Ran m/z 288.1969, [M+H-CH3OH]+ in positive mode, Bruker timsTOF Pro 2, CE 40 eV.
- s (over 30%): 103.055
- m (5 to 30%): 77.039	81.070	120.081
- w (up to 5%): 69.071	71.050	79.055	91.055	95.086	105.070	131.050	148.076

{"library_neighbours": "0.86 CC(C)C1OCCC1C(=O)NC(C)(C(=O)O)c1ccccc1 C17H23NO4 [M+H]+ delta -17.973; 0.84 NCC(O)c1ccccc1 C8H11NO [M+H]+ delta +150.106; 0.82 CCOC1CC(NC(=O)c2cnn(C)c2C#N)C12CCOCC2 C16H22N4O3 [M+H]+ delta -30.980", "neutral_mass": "319.2147", "formula": "C19H29NO3", "diagnostic_ions": "77.039 = phenyl", "groups": "amide, methoxy, benzene ring", "smiles": "c1ccccc1C(C)(OC)C(=O)NCC1CCCOC1C(C)C"}
